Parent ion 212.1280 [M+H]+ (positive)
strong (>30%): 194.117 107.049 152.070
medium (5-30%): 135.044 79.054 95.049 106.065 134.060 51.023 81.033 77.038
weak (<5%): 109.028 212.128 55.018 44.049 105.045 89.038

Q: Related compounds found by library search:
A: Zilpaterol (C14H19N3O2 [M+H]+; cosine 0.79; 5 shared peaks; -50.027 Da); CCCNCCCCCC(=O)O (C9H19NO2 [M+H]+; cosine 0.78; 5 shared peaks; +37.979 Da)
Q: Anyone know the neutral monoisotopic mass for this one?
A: 211.1208
Q: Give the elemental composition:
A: C11H17NO3
Q: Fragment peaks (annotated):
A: 194.117 C11H16NO2+; 152.070 C8H10NO2+; 135.044 C8H7O2+; 107.049 C7H7O+; 79.054 C6H7+
Q: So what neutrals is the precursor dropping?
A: H2O (water) to 194.117
Q: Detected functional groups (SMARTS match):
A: phenol; alcohol; secondary amine; benzene ring
Q: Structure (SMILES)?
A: CC(C)NCC(O)c1ccc(O)c(O)c1
Q: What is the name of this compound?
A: Isoproterenol
Q: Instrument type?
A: Orbitrap ID-X, MSn scans merged into one pseudo-MS2
Q: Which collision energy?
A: NCE 15/20/40/60 merged
